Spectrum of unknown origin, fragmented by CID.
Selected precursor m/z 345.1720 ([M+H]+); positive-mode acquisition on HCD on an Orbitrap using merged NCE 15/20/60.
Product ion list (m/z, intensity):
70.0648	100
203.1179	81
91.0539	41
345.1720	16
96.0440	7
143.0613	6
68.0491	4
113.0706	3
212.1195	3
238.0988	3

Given [M+H]+, one obtains M = 345.1720 - 1.0073 = 344.1647 Da.
Taking C18H21FN4O2 from the 28 candidates at 5 ppm (-0.4 ppm error, RDBE 10).
Explaining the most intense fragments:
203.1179 C12H15N2O+, loss of C6H7FN2O
143.0613 C6H8FN2O+, loss of C12H14N2O
96.0440 C5H6NO+, loss of C13H16FN3O
91.0539 C7H7+, loss of C11H15FN4O2; benzyl/tropylium
70.0648 C4H8N+, loss of C14H14FN3O2; pyrrolinium (proline/pyrrolidine immonium)
68.0491 C4H6N+, loss of C14H16FN3O2
Assign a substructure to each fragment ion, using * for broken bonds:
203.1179 *C1CCN(C(=O)NCc2ccccc2)C1
143.0613 *Oc1ncnc(CC)c1F
96.0440 *C(=O)N1CCC(*)C1
91.0539 *Cc1ccccc1
Note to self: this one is CCc1ncnc(OC2CCN(C(=O)NCc3ccccc3)C2)c1F, C18H21FN4O2.
